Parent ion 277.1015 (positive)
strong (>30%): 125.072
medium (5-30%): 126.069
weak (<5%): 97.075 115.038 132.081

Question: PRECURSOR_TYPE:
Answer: [M+H-CH3OH]+
Question: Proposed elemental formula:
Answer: C15H20N2O3S
Question: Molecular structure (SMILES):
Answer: COCCN1CCN(C(=O)CSc2ccccc2)CC1=O
Question: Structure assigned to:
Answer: 1-(2-methoxyethyl)-4-[2-(phenylsulfanyl)acetyl]piperazin-2-one
Question: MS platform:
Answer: Bruker timsTOF Pro 2
Question: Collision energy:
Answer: 40 eV
Question: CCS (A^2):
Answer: 158.3
